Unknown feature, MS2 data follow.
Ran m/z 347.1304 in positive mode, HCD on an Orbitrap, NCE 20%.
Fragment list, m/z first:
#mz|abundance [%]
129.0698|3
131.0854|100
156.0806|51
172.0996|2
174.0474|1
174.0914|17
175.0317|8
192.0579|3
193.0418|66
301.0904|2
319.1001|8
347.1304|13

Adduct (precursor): [M+H]+
What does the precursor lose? C2H4 (ethylene) to 319.1001
What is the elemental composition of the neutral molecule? C17H16F2N4O2
Unsaturation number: 11
Can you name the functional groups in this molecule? benzene ring, pyrazole
Proposed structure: c1(C2CCCc3ccccc32)noc(-c2cc(OC(F)F)n(C)n2)n1
